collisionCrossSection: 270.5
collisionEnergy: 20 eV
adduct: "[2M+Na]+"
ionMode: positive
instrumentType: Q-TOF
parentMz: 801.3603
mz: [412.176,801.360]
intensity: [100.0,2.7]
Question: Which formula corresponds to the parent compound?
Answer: C22H23N5O2
